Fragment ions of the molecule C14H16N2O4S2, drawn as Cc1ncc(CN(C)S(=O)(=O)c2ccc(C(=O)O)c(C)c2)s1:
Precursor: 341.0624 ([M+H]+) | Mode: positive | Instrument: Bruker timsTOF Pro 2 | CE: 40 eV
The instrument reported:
tall (30-100%): 127.0327; 141.0485
medium (5-30%): 91.0547; 99.0140; 100.0219; 112.0219; 113.0296; 119.0495; 135.0445; 148.0760; 212.0384; 323.0522
short (0-5%): 79.0548; 86.0063; 158.0605; 163.0505; 199.0060; 259.0902
CCS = 182.9
